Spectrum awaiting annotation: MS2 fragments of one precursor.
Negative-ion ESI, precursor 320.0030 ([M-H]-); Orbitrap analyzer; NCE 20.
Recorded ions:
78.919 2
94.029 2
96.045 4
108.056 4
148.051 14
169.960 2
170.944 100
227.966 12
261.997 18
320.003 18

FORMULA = C13H12BrN3O2
SMILES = O=C(COc1ccc(Br)cc1)NN=Cc1ccc[nH]1
